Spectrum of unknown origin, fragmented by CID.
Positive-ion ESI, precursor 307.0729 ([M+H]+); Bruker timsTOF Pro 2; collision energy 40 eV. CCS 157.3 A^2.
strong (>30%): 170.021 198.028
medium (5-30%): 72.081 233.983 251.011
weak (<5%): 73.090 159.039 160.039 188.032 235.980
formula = C12H13F3N2O2S
smiles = CCN(CC)S(=O)(=O)c1ccc(C(F)(F)F)cc1C#N
